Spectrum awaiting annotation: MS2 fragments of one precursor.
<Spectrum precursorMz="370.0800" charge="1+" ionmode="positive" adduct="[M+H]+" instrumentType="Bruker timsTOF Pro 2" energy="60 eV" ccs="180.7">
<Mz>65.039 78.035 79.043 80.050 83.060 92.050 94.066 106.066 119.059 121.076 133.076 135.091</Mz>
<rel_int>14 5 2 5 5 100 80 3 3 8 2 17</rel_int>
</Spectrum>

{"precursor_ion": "C16H18ClFN3O2S+", "formula": "C16H17ClFN3O2S", "groups": "tertiary amine, sulfonamide, benzene ring, pyridine, piperazine, aryl fluoride, aryl chloride", "smiles": "O=S(=O)(c1cc(F)ccc1Cl)N1CCN(Cc2cccnc2)CC1"}
